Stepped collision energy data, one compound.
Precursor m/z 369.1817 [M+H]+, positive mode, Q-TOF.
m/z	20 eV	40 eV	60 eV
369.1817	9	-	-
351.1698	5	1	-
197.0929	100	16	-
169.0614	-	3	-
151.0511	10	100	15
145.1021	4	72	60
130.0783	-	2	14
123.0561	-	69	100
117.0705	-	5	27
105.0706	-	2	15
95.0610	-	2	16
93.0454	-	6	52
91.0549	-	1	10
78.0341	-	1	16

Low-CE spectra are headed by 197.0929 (C9H13N2O3+); high-CE spectra are headed by 123.0561 (C6H7N2O+).
{"fragments": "197.0929 C9H13N2O3+; 151.0511 C7H7N2O2+; 145.1021 C11H13+; 130.0783 C10H10+; 123.0561 C6H7N2O+; 117.0705 C9H9+; 105.0706 C8H9+; 95.0610 C5H7N2+", "formula": "C21H24N2O4", "smiles": "C(C(=O)Nc1cccn(CC(=O)OCC)c1=O)c1ccc2c(c1)CCCC2", "name": "ethyl 2-{2-oxo-3-[2-(5,6,7,8-tetrahydronaphthalen-2-yl)acetamido]-1,2-dihydropyridin-1-yl}acetate"}
